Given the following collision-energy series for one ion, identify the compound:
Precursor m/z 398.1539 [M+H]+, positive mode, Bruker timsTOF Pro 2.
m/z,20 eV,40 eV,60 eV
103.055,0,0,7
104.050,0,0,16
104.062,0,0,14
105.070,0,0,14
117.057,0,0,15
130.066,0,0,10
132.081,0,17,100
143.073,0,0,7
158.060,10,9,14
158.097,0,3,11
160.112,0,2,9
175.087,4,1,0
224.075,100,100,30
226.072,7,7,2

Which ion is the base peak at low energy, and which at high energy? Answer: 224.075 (C11H14NO2S+) and 132.081 (C9H10N+), respectively.
{"formula": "C21H23N3O3S", "smiles": "Cc1[nH]c2ccccc2c1C(=O)NC(C)c1ccc(N2CCCS2(=O)=O)cc1"}
